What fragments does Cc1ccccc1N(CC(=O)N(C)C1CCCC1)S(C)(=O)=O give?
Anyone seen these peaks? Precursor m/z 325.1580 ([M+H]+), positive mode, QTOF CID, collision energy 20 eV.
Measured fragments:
|m/z|Intensity|
|:-:|:-:|
|120.082|480|
|139.100|71|
|178.111|41|
|246.173|1000|
|325.158|83|
